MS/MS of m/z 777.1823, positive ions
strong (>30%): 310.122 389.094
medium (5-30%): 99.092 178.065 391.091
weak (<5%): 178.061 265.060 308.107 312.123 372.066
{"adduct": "[2M+H]+", "formula": "C14H20N4O5S2", "fragments": "99.092 C5H11N2+", "rdbe": "7", "smiles": "CCS(=O)(=O)c1ccc2oc(CN3CCN(S(N)(=O)=O)CC3)nc2c1", "name": "4-{[5-(ethanesulfonyl)-1,3-benzoxazol-2-yl]methyl}piperazine-1-sulfonamide", "instrument": "Bruker timsTOF Pro 2", "collision_energy": "20/40/60 eV combined", "ccs": "258.3"}
